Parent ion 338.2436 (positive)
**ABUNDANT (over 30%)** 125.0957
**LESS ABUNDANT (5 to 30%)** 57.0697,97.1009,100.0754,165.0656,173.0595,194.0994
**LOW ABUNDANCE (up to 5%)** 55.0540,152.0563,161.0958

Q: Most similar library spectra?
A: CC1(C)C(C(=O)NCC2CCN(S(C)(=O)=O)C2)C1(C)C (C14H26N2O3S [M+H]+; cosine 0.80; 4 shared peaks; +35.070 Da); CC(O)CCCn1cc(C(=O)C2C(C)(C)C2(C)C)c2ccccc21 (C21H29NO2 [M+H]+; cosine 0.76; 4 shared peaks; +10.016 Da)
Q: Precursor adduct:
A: [M+H]+
Q: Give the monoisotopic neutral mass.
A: 337.2365
Q: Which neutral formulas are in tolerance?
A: C18H31N3O3 (-0.6 ppm), C12H32N7O2P (+2.4 ppm), C11H31N9OS (-2.7 ppm); 8 CHNOPSFCl formulas within 5 ppm
Q: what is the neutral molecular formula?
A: C18H31N3O3
Q: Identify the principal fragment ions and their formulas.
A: 165.0656 C8H9N2O2+, 125.0957 C8H13O+, 97.1009 C7H13+, 57.0697 C4H9+, 55.0540 C4H7+
Q: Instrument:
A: Orbitrap ID-X
Q: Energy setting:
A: 30% (normalized)
